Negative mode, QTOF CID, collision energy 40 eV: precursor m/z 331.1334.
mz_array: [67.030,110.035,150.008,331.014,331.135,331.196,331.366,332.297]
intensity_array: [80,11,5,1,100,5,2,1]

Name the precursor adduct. [M-H]-. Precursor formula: C17H20ClN4O-. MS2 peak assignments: 110.035 C4H4N3O-; 67.030 C3H3N2-. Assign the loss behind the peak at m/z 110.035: C13H16ClN. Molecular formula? C17H21ClN4O. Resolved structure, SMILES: O=C(NCC1CCN(Cc2ccccc2Cl)CC1)c1cc[nH]n1.
